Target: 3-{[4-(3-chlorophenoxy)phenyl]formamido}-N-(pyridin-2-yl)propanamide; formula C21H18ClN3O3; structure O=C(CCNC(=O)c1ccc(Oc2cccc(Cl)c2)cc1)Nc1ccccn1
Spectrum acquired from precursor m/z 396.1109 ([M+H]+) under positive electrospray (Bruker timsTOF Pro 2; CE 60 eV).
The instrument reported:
[78.035, 15] = C5H4N+
[95.061, 28] = C5H7N2+
[107.061, 4] = C6H7N2+
[131.061, 11] = C8H7N2+
[139.055, 13] = C11H7+
[140.062, 8] = C11H8+
[149.016, 9]
[149.072, 3] = C8H9N2O+
[168.057, 100]
[175.031, 38] = C11H8Cl+
[203.026, 5] = C12H8ClO+
[231.021, 84] = C13H8ClO2+
Collision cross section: 204.6
